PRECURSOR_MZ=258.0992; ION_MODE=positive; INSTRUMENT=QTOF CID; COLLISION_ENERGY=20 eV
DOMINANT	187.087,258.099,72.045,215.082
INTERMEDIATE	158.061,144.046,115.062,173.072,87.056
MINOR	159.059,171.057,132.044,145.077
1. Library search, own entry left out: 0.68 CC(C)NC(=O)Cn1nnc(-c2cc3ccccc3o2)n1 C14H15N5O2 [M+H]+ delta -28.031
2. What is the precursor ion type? [M+H]+
3. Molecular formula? C12H11N5O2
4. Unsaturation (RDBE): 10
5. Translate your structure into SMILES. CNC(=O)Cn1nnc(-c2cc3ccccc3o2)n1
